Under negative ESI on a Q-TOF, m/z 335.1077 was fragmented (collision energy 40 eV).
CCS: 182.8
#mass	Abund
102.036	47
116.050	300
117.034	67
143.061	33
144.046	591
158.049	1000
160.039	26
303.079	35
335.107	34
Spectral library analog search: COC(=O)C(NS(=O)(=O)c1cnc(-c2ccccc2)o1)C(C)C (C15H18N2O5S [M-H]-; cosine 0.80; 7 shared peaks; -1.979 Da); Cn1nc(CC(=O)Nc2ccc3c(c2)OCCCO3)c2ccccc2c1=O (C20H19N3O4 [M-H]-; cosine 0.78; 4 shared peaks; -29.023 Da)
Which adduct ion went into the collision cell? [M-H]-
Monoisotopic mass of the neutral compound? 336.1144
Formulas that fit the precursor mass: C16H20N2O4S (+1.8 ppm), C8H20Cl2F2N8 (-1.9 ppm), C14H23ClFN2O2P (-5.9 ppm), C9H20F3N4O4P (-7.3 ppm), C15H23F2O2PS (+7.5 ppm); 78 CHNOPSFCl formulas within 10 ppm
Q: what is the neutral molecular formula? C16H20N2O4S
Structure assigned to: N-{[1-(2-methoxyethyl)cyclopropyl]methyl}-2-phenyl-1,3-oxazole-5-sulfonamide
Write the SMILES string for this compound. c1ccccc1-c1ncc(S(=O)(=O)NCC2(CCOC)CC2)o1
